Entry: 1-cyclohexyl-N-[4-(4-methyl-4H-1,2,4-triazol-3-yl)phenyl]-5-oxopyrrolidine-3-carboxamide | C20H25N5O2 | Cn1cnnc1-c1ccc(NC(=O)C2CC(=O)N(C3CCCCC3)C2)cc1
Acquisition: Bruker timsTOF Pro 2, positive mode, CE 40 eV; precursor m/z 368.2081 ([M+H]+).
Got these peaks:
112.113 [4] = C7H14N+;
175.099 [10] = C9H11N4+;
176.083 [5];
229.109 [100] = C12H13N4O+;
257.104 [93] = C13H13N4O2+;
269.104 [27] = C14H13N4O2+;
286.130 [54] = C14H16N5O2+;
368.209 [10] = C20H26N5O2+
Collision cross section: 202.4
